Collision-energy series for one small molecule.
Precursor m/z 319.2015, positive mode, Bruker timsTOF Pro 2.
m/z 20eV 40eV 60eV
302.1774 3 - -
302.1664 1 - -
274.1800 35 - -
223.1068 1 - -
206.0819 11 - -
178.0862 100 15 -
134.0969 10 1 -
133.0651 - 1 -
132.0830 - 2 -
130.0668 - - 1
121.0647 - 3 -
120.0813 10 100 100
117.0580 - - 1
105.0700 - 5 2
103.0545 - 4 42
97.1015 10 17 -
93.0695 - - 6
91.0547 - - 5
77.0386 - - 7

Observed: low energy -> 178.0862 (C10H12NO2+) base peak; high energy -> 120.0813 (C8H10N+) base peak.
1. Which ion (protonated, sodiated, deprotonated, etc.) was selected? [M+H]+
2. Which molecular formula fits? C18H26N2O3
3. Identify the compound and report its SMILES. CC1CCCC(OCC(=O)NC(Cc2ccccc2)C(N)=O)C1
